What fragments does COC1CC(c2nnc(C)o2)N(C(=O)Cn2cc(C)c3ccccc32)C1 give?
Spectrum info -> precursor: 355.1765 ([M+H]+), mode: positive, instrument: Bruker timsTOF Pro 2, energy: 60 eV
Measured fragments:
144.0813: 999 C10H10N+
143.0736: 196 C10H9N+
115.0546: 97 C9H7+
128.0514: 92 C9H6N+
127.0546: 61 C10H7+
117.0700: 49
91.0548: 48
Collision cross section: 180.5
